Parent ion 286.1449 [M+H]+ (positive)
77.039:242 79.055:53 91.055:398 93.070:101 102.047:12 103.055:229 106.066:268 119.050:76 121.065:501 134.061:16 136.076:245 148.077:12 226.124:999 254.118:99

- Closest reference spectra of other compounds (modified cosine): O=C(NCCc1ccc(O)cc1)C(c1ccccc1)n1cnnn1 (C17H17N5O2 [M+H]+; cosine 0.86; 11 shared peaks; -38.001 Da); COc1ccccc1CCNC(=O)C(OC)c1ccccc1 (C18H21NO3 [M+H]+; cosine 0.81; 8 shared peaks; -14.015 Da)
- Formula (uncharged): C17H19NO3
- Identify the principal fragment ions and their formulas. 226.124 C15H16NO+, 136.076 C8H10NO+, 121.065 C8H9O+, 106.066 C7H8N+, 103.055 C8H7+, 93.070 C7H9+, 91.055 C7H7+, 77.039 C6H5+
- Write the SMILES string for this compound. c1cccc(CCNC(=O)C(OC)c2ccccc2)c1O
- Instrument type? Bruker timsTOF Pro 2
- Collision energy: stepped 20/40/60 eV
- CCS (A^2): 162.3
